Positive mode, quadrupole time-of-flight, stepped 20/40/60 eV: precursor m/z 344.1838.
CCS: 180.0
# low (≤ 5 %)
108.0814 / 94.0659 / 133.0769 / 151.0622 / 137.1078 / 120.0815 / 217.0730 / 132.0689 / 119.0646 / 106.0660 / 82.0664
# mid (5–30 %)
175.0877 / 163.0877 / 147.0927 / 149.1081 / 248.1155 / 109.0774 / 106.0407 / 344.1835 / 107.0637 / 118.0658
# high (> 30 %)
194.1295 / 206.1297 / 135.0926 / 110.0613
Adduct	[M+H]+
Neutral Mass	343.1757
Fragments	206.1297 C11H16N3O+, 194.1295 C10H16N3O+, 175.0877 C10H11N2O+, 163.0877 C9H11N2O+, 149.1081 C9H13N2+, 147.0927 C9H11N2+, 135.0926 C8H11N2+, 110.0613 C6H8NO+
Formula	C16H21N7O2
Smiles	c1(C(N)=O)cncc(NCC2CC(=O)N(C)C2c2cnn(C)c2C)n1
